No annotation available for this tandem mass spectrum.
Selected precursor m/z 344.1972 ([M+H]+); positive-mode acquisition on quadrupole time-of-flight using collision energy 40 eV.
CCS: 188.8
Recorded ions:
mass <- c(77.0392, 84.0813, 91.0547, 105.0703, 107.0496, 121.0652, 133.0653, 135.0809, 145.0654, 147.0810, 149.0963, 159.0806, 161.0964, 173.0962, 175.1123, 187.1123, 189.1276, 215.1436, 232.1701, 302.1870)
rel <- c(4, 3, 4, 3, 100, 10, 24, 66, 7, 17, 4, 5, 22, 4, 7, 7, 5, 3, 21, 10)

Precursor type [M+H]+; M(neutral) = 344.1972 - 1.0073 = 343.1899 Da.
Tolerance 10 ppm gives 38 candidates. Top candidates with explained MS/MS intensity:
C19H25N3O3 +1.0 ppm, 100%
C12H25N9OS -1.0 ppm, 100%
C17H22FN7 -6.3 ppm, 100%
C15H21N9O +8.8 ppm, 100%
Fragment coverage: C19H25N3O3 equals C17H22FN7. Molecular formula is C19H25N3O3 (+1.0 ppm, RDBE 9).
Interpretation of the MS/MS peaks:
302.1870 C17H24N3O2+, loss of C2H2O
232.1701 C15H22NO+, loss of C4H4N2O2
161.0964 C11H13O+, loss of C8H13N3O2
147.0810 C10H11O+, loss of C9H15N3O2
135.0809 C9H11O+, loss of C10H15N3O2
133.0653 C9H9O+, loss of C10H17N3O2
107.0496 C7H7O+, loss of C12H19N3O2; hydroxybenzyl
Match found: C19H25N3O3 / CCOc1ccc(CCC2CCN(C(=O)c3noc(C)n3)CC2)cc1
